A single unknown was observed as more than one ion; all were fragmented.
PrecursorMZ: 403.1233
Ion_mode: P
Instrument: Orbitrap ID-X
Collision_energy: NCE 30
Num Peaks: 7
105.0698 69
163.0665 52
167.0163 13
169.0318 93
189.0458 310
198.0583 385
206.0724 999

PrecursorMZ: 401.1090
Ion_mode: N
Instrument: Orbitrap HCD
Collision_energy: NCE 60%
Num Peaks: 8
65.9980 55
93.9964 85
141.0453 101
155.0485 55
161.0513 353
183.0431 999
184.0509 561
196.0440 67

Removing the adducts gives 402.1160 from 403.1233 as [M+H]+, 402.1163 from 401.1090 as [M-H]-.
formula: C19H19FN4O3S
fragments: from the [M-H]- precursor, 196.0440 C9H10NO2S-; 184.0509 C10H6N3O-; 183.0431 C10H5N3O-; 93.9964 CH4NO2S-
smiles: CNS(=O)(=O)c1cccc(C(C)NC(=O)c2cn[nH]c2-c2ccccc2F)c1
